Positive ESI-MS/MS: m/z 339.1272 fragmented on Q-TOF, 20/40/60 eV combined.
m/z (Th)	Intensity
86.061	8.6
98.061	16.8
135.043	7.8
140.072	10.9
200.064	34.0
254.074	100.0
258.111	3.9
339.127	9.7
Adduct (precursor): [M+H]+
What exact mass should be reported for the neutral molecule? 338.1190
Formulas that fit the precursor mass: C19H24Cl2O (-1.5 ppm), C15H16F2N4O3 (+2.6 ppm), C11H21F3O8 (+3.2 ppm), C13H18F4N4S (+3.2 ppm), C11H20F5N2O2P (+4.9 ppm); 69 CHNOPSFCl formulas within 10 ppm
Molecular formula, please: C15H16F2N4O3
Top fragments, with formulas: 254.074 C11H10F2N3O2+; 200.064 C8H8F2N3O+; 98.061 C5H8NO+
Present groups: lactam; pyridine
Top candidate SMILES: O=C1CCCN1CCc1nc(-c2cccnc2OCC(F)F)no1
Which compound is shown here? 1-(2-{3-[2-(2,2-difluoroethoxy)pyridin-3-yl]-1,2,4-oxadiazol-5-yl}ethyl)pyrrolidin-2-one
